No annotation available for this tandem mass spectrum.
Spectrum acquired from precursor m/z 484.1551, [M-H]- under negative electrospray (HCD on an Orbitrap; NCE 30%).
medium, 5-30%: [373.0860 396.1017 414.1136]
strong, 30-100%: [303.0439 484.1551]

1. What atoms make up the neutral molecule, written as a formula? C24H25ClFN5O3
2. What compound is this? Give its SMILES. CN(C)CC=CC(=O)Nc1cc2c(Nc3ccc(F)c(Cl)c3)ncnc2cc1OC1CCOC1
3. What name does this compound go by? Afatinib
